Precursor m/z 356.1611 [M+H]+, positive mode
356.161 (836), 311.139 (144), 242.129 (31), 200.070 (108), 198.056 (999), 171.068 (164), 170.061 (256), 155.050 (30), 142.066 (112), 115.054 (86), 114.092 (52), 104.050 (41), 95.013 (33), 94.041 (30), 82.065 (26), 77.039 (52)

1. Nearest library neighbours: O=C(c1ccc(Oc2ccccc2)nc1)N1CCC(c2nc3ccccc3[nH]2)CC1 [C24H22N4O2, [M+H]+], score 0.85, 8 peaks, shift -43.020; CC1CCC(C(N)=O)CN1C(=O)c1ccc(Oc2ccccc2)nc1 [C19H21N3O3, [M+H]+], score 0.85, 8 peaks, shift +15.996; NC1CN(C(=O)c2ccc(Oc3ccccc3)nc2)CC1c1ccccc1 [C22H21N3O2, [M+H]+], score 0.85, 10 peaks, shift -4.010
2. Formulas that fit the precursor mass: C19H21N3O4 (+1.7 ppm), C14H22ClN7O2 (+4.1 ppm), C19H21F4NO (-5.9 ppm), C19H22ClN5 (-7.2 ppm); 60 CHNOPSFCl formulas within 10 ppm
3. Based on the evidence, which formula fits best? C19H21N3O4
4. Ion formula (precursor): C19H22N3O4+
5. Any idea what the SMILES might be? COCC1(C(N)=O)CCCN1C(=O)c1ccc(Oc2ccccc2)nc1
6. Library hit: 2-(methoxymethyl)-1-(6-phenoxypyridine-3-carbonyl)pyrrolidine-2-carboxamide
7. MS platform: Bruker timsTOF Pro 2
8. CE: stepped 20/40/60 eV
9. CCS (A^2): 189.0
